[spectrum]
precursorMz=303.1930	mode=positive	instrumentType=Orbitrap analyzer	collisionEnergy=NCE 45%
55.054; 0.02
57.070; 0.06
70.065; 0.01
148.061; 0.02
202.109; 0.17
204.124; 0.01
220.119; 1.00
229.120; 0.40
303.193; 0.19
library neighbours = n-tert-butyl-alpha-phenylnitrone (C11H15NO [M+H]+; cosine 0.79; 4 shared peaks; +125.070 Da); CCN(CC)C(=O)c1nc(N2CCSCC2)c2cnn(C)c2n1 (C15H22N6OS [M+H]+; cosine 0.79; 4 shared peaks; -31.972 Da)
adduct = [M+H]+
formula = C15H22N6O
fragments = 229.120 C11H13N6+; 220.119 C10H14N5O+; 202.109 C10H12N5+; 57.070 C4H9+
diagnostic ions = 57.070 = butyl cation
smiles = O=C(NCC(C)C)c1nc(N2CCCC2)c2cnn(C)c2n1
